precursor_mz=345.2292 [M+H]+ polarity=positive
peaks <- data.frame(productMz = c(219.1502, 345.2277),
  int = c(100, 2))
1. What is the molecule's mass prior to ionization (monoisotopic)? 344.2212
2. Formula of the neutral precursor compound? C19H28N4O2
3. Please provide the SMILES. COc1cccc(N2CCN(C(C)c3nnc(CC(C)C)o3)CC2)c1
4. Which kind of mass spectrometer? Bruker timsTOF Pro 2
5. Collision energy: 20 eV
6. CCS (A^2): 186.8
